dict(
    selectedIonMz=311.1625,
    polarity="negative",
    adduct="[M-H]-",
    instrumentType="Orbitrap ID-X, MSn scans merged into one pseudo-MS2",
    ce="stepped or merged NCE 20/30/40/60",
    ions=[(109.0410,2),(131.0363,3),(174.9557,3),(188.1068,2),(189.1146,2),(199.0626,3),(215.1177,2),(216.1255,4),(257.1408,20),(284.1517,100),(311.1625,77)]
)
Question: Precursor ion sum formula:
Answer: C16H19N6O-
Question: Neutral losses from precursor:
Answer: CHN (hydrogen cyanide) to 284.1517
Question: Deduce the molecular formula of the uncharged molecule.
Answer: C16H20N6O
Question: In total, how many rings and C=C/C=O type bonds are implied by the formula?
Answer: 10
Question: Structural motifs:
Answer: amide, piperidine, pyrazole, pyrimidine
Question: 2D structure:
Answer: O=C(Nc1cnn(-c2ncncc2N2CCCCC2)c1)C1CC1
Question: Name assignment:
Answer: N-{1-[5-(PIPERIDIN-1-YL)PYRIMIDIN-4-YL]-1H-PYRAZOL-4-YL}CYCLOPROPANECARBOXAMIDE
